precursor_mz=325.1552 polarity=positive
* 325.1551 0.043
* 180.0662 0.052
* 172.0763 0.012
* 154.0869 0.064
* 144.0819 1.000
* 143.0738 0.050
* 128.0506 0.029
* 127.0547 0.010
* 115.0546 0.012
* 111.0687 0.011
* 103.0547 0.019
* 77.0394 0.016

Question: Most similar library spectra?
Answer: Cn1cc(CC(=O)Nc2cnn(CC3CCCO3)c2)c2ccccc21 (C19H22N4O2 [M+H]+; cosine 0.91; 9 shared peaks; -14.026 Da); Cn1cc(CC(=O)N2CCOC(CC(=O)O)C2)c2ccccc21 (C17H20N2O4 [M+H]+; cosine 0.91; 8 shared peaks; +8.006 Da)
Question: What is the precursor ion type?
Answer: [M+H]+
Question: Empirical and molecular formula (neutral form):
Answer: C19H20N2O3
Question: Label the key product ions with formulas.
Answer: 180.0662 C9H10NO3+, 154.0869 C8H12NO2+, 144.0819 C10H10N+
Question: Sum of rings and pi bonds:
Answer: 11
Question: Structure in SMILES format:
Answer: COc1cc(NC(=O)Cc2cn(C)c3ccccc23)cc(OC)c1
Question: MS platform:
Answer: Bruker timsTOF Pro 2
Question: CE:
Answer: 20/40/60 eV combined
Question: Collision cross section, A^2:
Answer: 179.6
